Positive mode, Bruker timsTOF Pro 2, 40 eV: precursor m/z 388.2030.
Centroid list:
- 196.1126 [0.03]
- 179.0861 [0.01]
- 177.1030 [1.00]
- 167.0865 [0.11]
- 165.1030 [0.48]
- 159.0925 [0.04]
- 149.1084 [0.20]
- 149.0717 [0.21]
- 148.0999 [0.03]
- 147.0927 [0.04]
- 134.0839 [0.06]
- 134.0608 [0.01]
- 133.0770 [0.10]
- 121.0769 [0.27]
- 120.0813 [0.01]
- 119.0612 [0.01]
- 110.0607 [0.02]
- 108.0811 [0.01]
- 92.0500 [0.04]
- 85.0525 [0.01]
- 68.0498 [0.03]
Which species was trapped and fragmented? [M+H]+
Give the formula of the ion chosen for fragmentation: C24H26N3O2+
Assigned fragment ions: 177.1030 C10H13N2O+; 165.1030 C9H13N2O+; 149.1084 C9H13N2+; 149.0717 C8H9N2O+; 121.0769 C7H9N2+
What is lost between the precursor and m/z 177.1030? C14H13NO
Molecular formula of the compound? C24H25N3O2
What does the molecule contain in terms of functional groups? amide; aniline nitrogen; benzene ring; pyridine; morpholine
Enter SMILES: O=C(Cc1ccc(-c2ccccc2)cc1)NCc1cccnc1N1CCOCC1
